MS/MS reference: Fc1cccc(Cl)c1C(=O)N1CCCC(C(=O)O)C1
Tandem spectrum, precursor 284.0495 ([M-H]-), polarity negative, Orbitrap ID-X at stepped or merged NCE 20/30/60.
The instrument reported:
108.9845	2
128.9908	100
240.0590	9
284.0489	52
